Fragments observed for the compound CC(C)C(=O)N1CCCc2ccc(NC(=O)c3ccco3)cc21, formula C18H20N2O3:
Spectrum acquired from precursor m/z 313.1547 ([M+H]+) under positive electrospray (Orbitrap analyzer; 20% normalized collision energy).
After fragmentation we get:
243.113 42 C14H15N2O2+
245.129 8 C14H17N2O2+
295.144 4 C18H19N2O2+
313.155 100 C18H21N2O3+
